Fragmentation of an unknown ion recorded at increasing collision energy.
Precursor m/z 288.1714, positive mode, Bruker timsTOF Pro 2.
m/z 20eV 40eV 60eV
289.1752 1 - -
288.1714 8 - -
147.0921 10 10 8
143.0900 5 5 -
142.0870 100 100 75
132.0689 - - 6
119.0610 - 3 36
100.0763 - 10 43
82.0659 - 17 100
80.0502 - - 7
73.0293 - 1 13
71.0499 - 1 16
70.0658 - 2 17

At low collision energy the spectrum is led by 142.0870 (C7H12NO2+); at high energy, 82.0659 (C5H8N+) takes over.
adduct	[M+H-H2O]+
fragments	142.0870 C7H12NO2+; 119.0610 C7H7N2+; 100.0763 C5H10NO+; 82.0659 C5H8N+; 73.0293 C3H5O2+; 71.0499 C4H7O+; 70.0658 C4H8N+
formula	C16H23N3O3
smiles	COCC(=O)N1CCN(C(=O)C(C)(C)c2ccccn2)CC1
